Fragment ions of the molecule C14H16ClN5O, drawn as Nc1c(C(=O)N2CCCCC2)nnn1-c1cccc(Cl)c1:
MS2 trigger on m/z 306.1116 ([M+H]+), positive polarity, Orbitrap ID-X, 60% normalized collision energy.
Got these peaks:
# m/z  intensidad
41.039  22
69.070  77
81.070  16
84.081  61
86.096  36
93.057  29
129.010  14
132.068  69
138.011  30
139.006  17
150.011  38
165.022  100
178.006  42
193.017  20
195.032  26
196.016  47
